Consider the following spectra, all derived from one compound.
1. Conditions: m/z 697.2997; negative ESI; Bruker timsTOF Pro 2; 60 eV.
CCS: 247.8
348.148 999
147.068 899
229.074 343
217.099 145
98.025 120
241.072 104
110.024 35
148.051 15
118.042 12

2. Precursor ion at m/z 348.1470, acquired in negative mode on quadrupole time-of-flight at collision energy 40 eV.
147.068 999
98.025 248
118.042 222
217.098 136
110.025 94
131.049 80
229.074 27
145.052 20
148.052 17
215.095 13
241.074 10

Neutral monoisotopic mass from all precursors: 349.1535 from 697.2997 as [2M-H]-; 349.1543 from 348.1470 as [M-H]-.
1. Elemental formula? C19H19N5O2
2. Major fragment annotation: from the [M-H]- precursor, 217.098 C12H13N2O2-; 147.068 C7H7N4-; 118.042 C6H4N3-; 110.025 C5H4NO2-; 98.025 C4H4NO2-
3. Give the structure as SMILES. O=C(NCc1nc2cccnc2[nH]1)C1CC(=O)N(Cc2ccccc2)C1
